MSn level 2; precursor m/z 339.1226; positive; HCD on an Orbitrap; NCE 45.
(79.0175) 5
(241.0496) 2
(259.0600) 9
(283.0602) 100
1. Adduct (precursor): [M+H]+
2. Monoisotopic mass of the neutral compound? 338.1154
3. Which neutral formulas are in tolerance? C20H18O5 (-0.3 ppm), C10H22ClF3N4OS (-0.5 ppm), C13H24ClN2O4P (-2.7 ppm), C14H24Cl2N2O3 (-3.2 ppm); 40 CHNOPSFCl formulas within 5 ppm
4. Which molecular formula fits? C20H18O5
5. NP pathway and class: Shikimates and Phenylpropanoids / Isoflavonoids
6. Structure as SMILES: c1cc(O)ccc1-c1coc2c(CC=C(C)C)c(O)cc(O)c2c1=O
7. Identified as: Lupiwighteone
8. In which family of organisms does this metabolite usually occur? Fabaceae
